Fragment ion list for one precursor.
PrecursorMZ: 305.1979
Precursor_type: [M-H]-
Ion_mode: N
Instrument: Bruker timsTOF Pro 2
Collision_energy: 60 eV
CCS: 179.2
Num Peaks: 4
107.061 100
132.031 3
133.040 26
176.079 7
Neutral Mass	306.2056
Precursor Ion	C16H25N4O2-
Formula	C16H26N4O2
Smiles	Cc1cnccc1NC(=O)N(C)CCN1CC(C)OC(C)C1
Name	3-{2-[(2R,6S)-2,6-dimethylmorpholin-4-yl]ethyl}-3-methyl-1-(3-methylpyridin-4-yl)urea
